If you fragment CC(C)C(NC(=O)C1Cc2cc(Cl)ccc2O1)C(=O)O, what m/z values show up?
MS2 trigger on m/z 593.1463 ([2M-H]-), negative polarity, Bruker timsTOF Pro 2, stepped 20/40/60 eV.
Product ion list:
strong (>30%): 296.069 [C14H15ClNO4-]
medium (5-30%): 181.006 [C9H6ClO2-] 116.072 [C5H10NO2-]
weak (<5%): 252.077
Collision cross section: 229.1
